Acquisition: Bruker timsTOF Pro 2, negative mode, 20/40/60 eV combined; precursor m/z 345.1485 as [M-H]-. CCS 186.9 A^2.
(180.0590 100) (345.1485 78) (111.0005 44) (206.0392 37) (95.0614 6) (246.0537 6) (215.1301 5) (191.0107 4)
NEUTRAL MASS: 346.1560
CANDIDATE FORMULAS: C18H23ClN4O (-0.8 ppm), C16H22N6OS (-5.2 ppm), C11H28ClN4O4P (+6.1 ppm); 65 CHNOPSFCl formulas within 10 ppm
FORMULA: C18H23ClN4O
FRAGMENTS: 206.0392 C11H9ClNO-; 180.0590 C10H11ClN-; 111.0005 C6H4Cl-
GROUPS: urea, benzene ring, pyrazole, aryl chloride
SMILES: Cc1nn(C)cc1C(C)NC(=O)NC(c1ccc(Cl)cc1)C1CC1
NAME: 1-[(4-chlorophenyl)(cyclopropyl)methyl]-3-[1-(1,3-dimethyl-1H-pyrazol-4-yl)ethyl]urea
